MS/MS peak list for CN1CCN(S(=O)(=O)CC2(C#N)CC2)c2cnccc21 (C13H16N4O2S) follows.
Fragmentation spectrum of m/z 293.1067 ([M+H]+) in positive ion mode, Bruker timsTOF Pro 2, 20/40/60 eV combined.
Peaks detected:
strong (>30%): 148.0872 149.0951
medium (5-30%): 86.0966 293.1079 92.0506 191.0834 149.1062 145.0397 75.0234 119.0608 153.1383 95.0855 121.0755
Ion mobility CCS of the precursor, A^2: 234.4
